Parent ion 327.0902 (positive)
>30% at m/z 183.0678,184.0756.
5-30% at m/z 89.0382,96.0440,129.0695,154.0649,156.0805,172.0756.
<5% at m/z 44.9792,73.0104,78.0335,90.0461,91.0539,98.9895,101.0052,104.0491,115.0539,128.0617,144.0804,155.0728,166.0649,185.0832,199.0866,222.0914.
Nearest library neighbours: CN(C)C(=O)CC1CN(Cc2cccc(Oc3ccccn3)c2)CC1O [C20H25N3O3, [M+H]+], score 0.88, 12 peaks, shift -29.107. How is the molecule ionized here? [M+H]+. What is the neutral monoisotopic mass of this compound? 326.0837. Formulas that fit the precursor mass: C15H16ClFN2O3 (-1.3 ppm), C18H15ClN2O2 (+2.2 ppm), C9H11FN10OS (+2.2 ppm), C16H14N4O2S (-2.5 ppm), C9H14N10S2 (-4.6 ppm); 42 CHNOPSFCl formulas within 5 ppm. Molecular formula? C16H14N4O2S. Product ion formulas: 184.0756 C12H10NO+; 183.0678 C12H9NO+; 156.0805 C11H10N+. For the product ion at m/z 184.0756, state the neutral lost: C4H5N3OS. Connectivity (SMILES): Cc1nnsc1C(=O)NCc1cccc(Oc2ccccn2)c1. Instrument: Orbitrap ID-X. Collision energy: 60% (normalized).
